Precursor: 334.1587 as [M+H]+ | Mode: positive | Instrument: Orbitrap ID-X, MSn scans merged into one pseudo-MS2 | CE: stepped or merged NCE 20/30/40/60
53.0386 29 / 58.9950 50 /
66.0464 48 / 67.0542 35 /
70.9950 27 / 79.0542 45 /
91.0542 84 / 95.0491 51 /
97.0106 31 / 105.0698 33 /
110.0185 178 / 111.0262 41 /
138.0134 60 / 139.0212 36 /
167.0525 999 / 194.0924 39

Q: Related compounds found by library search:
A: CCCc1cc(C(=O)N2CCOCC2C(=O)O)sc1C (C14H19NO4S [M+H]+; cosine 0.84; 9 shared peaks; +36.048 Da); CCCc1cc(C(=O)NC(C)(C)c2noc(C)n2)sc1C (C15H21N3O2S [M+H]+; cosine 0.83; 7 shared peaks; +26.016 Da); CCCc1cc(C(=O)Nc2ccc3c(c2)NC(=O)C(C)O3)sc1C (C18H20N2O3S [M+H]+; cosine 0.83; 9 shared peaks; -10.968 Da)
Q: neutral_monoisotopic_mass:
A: 333.1511
Q: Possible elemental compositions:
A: C17H23N3O2S (+1.0 ppm), C16H25ClFNO3 (+2.2 ppm), C22H20FNO (-4.4 ppm), C11H26Cl2FN5O (+4.7 ppm); 24 CHNOPSFCl formulas within 5 ppm
Q: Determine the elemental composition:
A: C17H23N3O2S
Q: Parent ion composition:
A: C17H24N3O2S+
Q: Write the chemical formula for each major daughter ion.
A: 167.0525 C9H11OS+; 138.0134 C7H6OS+; 110.0185 C6H6S+
Q: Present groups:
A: amide; piperidine; thiophene
Q: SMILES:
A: c1(CCC)cc(C(=O)N2CCCC(c3nc(C)no3)C2)sc1C
